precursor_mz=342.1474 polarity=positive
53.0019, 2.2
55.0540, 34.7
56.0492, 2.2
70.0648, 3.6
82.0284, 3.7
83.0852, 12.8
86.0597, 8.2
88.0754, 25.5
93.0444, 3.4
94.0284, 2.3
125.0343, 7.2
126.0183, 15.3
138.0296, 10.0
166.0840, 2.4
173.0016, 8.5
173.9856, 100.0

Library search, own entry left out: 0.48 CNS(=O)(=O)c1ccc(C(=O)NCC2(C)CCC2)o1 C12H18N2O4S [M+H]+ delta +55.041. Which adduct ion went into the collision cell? [M+H]+. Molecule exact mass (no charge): 341.1409. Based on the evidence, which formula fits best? C15H23N3O4S. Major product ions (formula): 173.0016 C5H5N2O3S+, 88.0754 C4H10NO+, 86.0597 C4H8NO+, 83.0852 C6H11+, 55.0540 C4H7+. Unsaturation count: 6. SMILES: O=C(NC1CCCCC1)c1cc(S(=O)(=O)N2CCOCC2)c[nH]1. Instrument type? Orbitrap ID-X. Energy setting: NCE 60%.
